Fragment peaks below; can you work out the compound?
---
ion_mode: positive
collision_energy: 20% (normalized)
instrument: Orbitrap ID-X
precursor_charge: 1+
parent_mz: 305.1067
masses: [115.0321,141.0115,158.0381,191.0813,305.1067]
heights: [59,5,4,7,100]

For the [M+H]+ case the neutral comes to 305.1067 - 1.0073 = 304.0994 Da.
Mass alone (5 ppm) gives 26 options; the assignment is C14H16N4O2S, error +0.1 ppm, RDBE 9.
Main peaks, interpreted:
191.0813 C10H11N2O2+, loss of C4H6N2S
158.0381 C5H8N3OS+, loss of C9H9NO
141.0115 C5H5N2OS+, loss of C9H12N2O
115.0321 C4H7N2S+, loss of C10H10N2O2
Bond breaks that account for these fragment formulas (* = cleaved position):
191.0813 *C(=O)NN=Cc1ccccc1OCC
158.0381 *NC(=O)c1sc(N)nc1C
141.0115 *C(=O)c1sc(N)nc1C
115.0321 *c1sc(N)nc1C
So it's c1cccc(C=NNC(=O)c2sc(N)nc2C)c1OCC, which fits C14H16N4O2S.
